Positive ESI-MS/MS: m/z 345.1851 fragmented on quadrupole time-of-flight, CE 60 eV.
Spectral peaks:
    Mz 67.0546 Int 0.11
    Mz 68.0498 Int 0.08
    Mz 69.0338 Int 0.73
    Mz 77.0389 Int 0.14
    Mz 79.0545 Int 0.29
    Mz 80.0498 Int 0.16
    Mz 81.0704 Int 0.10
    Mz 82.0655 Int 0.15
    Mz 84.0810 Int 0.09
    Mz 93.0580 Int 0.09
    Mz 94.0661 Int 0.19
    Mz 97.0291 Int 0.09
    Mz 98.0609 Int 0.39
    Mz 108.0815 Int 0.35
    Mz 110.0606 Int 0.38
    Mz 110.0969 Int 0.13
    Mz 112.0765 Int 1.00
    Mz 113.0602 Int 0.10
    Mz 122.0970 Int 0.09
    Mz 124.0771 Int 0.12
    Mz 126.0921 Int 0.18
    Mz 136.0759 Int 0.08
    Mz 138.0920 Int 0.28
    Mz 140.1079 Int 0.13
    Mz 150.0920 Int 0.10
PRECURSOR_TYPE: [M+H]+. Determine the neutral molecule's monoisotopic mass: 344.1770. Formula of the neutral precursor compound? C16H28N2O4S. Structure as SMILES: CCN=S1(=O)CCC2(CC1)CN(C(=O)C1CCOC1C)CCO2.
